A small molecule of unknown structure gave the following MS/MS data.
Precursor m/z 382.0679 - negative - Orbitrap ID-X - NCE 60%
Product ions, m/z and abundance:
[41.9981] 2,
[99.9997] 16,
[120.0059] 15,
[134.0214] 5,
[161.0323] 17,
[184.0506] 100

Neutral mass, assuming [M+Cl]-: 382.0679 - 34.9694 = 347.0985 Da.
Taking C16H12F3N5O from the 41 candidates at 5 ppm (-2.6 ppm error, RDBE 12).
Consistent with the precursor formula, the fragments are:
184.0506 C10H6N3O-, loss of C6H6ClF3N2
161.0323 C6H4F3N2-, loss of C10H8ClN3O
Spectrum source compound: Cc1nc(C(=O)Nc2cccc(-c3ccn[nH]3)c2)cc(C(F)(F)F)n1, C16H12F3N5O.
